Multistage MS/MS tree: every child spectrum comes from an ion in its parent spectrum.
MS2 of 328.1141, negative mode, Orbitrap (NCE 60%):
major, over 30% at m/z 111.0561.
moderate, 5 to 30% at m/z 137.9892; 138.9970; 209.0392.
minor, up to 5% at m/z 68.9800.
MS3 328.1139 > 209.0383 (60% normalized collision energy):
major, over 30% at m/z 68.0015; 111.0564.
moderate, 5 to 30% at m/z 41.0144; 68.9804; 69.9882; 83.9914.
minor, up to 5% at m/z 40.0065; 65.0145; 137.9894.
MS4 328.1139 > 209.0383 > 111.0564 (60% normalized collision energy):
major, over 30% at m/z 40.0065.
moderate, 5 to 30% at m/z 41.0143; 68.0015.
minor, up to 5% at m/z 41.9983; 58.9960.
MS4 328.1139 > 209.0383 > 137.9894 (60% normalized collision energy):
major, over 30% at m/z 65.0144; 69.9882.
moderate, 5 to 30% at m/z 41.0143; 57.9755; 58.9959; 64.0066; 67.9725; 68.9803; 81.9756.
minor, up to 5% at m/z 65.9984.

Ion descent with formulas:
C14H19FN3O3S- -(C5H10FNO)-> C9H9N2O2S- -(C4H7O)-> C5H2N2OS-
ADDUCT	[M-H]-
FORMULA	C14H20FN3O3S
SMILES	CC(C)C(=O)Nc1nc(CC(=O)N2CC(F)CC2CO)cs1
